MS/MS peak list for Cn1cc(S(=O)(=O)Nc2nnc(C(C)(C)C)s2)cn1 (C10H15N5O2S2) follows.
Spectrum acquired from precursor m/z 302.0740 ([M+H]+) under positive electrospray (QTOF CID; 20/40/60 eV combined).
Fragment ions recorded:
DOMINANT (over 30%): 302.074	145.007 | INTERMEDIATE (5 to 30%): 220.021	157.067	83.060	97.040 | MINOR (up to 5%): 142.044	81.044	101.042	147.003	115.020
